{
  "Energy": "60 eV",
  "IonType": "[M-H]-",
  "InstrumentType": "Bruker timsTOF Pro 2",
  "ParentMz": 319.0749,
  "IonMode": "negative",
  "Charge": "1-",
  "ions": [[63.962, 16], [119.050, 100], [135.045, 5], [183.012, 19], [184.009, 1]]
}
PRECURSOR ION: C15H15N2O4S-
FORMULA: C15H16N2O4S
SMILES: Cc1noc(C2CC2)c1NS(=O)(=O)c1ccc2c(c1)CCO2
NAME: N-(5-cyclopropyl-3-methyl-1,2-oxazol-4-yl)-2,3-dihydro-1-benzofuran-5-sulfonamide
